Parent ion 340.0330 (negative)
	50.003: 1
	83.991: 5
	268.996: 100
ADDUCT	[M-H]-
NEUTRAL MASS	341.0401
CANDIDATE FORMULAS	C14H13ClFN3O2S (+0.5 ppm), C11H8FN5O7 (-1.5 ppm), C9H8ClF4N7O (-3.6 ppm), C19H10ClF2NO (-4.8 ppm); 54 CHNOPSFCl formulas within 5 ppm
FORMULA	C14H13ClFN3O2S
FRAGMENTS	268.996 C11H7ClFN2OS-, 83.991 C3H2NS-
RDBE	9
SMILES	CCNC(=O)c1nc(C(=O)NCc2ccc(F)c(Cl)c2)cs1
INSTRUMENT	Orbitrap ID-X
COLLISION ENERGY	NCE 20
